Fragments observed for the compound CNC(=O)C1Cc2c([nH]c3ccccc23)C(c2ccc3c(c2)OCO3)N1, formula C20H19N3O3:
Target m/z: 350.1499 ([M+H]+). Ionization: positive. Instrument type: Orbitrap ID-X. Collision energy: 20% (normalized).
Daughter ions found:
m/z & intensidad & asignación \\
264.1022 & 1000 & C17H14NO2+ \\
350.1499 & 364 & C20H20N3O3+ \\
333.1235 & 357 & C20H17N2O3+ \\
276.1023 & 118 & C18H14NO2+ \\
87.0552 & 107 & C3H7N2O+ \\
201.1024 & 97 & C12H13N2O+ \\
290.0818 & 90 & C18H12NO3+ \\
250.0866 & 83 & C16H12NO2+ \\
302.0818 & 60 & C19H12NO3+ \\
164.0707 & 52 & C9H10NO2+ \\
321.1235 & 41 & C19H17N2O3+ \\
150.0550 & 39 & C8H8NO2+ \\
